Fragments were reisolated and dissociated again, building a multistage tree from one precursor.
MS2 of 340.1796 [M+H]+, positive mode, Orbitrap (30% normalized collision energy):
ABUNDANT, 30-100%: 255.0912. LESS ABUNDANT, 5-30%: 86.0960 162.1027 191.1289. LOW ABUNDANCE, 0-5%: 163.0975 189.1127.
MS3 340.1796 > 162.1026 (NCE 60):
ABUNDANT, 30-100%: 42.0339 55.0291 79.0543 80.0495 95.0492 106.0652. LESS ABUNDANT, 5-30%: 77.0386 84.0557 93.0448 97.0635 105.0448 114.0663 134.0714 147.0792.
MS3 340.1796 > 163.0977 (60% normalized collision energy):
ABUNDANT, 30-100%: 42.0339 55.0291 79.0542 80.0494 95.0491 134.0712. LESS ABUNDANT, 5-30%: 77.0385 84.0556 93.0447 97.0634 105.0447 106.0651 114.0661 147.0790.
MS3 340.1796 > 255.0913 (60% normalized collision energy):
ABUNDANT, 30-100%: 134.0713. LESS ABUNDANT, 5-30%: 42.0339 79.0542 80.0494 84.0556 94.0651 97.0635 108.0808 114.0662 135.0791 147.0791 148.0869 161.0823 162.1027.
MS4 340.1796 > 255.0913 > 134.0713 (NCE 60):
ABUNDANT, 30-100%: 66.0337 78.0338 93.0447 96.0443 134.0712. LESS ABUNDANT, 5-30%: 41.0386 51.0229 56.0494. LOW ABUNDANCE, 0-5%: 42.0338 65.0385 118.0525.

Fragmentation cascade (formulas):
C15H26N5O2S+ -(C6H14N2O2S)-> C9H12N3+
C15H26N5O2S+ -(C7H15NO2S)-> C8H11N4+
C15H26N5O2S+ -(C5H11N)-> C10H15N4O2S+ -(C3H7NO2S)-> C7H8N3+
{"formula": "C15H25N5O2S", "smiles": "Cc1nc(C2CN(S(=O)(=O)N3CCCCC3)CC2C2CC2)n[nH]1"}
